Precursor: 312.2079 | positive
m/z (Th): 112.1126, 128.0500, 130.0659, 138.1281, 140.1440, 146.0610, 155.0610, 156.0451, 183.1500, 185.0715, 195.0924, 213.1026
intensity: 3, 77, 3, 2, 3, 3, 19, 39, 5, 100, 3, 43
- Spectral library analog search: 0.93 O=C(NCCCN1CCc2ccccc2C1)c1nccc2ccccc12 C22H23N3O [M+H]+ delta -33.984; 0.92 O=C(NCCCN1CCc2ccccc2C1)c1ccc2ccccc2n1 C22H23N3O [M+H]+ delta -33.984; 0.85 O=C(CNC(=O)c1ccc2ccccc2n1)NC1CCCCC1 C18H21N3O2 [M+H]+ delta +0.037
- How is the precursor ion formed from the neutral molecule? [M+H]+
- Best-fit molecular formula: C19H25N3O
- Which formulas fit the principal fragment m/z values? 213.1026 C13H13N2O+; 185.0715 C11H9N2O+; 156.0451 C10H6NO+; 155.0610 C10H7N2+; 128.0500 C9H6N+
- Translate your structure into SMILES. CC1CCN(CCCNC(=O)c2nccc3ccccc23)CC1
- MS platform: Bruker timsTOF Pro 2
- Collision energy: 40 eV
- Collision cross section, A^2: 174.8
